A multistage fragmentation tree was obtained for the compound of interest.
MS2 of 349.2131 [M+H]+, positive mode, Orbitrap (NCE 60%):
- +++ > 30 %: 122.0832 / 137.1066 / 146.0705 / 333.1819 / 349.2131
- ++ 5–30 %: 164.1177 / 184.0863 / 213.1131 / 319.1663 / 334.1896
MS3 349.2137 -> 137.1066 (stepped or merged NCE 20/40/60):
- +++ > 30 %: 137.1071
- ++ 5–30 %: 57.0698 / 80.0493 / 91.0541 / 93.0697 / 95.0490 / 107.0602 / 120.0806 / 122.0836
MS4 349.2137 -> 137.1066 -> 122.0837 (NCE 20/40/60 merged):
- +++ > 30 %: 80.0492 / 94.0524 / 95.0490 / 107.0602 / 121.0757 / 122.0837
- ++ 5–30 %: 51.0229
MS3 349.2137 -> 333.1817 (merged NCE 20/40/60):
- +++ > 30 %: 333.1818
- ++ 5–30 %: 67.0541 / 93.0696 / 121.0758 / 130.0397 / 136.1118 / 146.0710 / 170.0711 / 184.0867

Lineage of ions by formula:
C20H25N6+ -(C12H12N4)-> C8H13N2+ -(CH3)-> C7H10N2+
C20H25N6+ -(CH4)-> C19H21N6+
formula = C20H24N6
smiles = CC(C)(C)c1ccc(N2CC3CN(c4ccc(C#N)nc4)CC3C2)nn1
